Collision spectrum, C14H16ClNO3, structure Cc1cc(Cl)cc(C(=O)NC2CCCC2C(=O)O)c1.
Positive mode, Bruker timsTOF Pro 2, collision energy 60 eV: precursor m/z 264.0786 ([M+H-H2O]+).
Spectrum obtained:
strong (>30%): 89.0391 [C7H5+] 95.0501 [C6H7O+] 99.0005 125.0160 [C7H6Cl+]
medium (5-30%): 65.0390 [C5H5+] 67.0548 [C5H7+] 90.0475 [C7H6+] 153.0098 [C8H6ClO+]
